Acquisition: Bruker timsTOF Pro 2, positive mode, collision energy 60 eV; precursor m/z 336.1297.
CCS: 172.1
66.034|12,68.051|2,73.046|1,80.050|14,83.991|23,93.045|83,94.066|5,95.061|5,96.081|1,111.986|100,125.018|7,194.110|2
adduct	[M+H]+
formula	C15H18FN5OS
fragments	111.986 C4H2NOS+
smiles	CN(CC1CC(F)CN1Cc1cncnc1)C(=O)c1cscn1
